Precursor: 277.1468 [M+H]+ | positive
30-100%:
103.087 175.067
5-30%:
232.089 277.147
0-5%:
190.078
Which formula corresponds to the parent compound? C14H17FN4O. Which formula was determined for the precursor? C14H18FN4O+. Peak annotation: 232.089 C12H11FN3O+, 190.078 C10H9FN3+, 175.067 C10H8FN2+, 103.087 C4H11N2O+. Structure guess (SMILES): CN(C)CC(=O)NC(c1ccc(F)cc1)c1ncc[nH]1. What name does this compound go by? 2-(dimethylamino)-N-[(4-fluorophenyl)(1H-imidazol-2-yl)methyl]acetamide. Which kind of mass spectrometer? Bruker timsTOF Pro 2. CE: 20 eV. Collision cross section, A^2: 164.4.
